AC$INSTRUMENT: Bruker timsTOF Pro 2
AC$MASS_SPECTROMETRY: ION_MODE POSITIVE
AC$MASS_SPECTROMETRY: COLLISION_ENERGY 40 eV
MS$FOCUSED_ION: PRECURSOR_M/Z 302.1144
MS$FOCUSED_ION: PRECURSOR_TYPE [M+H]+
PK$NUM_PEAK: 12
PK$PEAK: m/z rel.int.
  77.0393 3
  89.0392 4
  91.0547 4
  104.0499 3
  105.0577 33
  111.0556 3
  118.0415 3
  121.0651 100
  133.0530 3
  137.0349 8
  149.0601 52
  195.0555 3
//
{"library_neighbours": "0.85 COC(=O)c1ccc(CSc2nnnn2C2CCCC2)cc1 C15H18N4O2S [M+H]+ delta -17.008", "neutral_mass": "301.1063", "formula": "C15H15N3O4", "fragments": "149.0601 C9H9O2+; 137.0349 C6H5N2O2+; 133.0530 C8H7NO+; 121.0651 C8H9O+; 105.0577 C7H7N+; 91.0547 C7H7+; 89.0392 C7H5+; 77.0393 C6H5+", "name": "methyl 4-{[(1-methyl-6-oxo-1,6-dihydropyridazin-3-yl)formamido]methyl}benzoate", "smiles": "COC(=O)c1ccc(CNC(=O)c2ccc(=O)n(C)n2)cc1"}
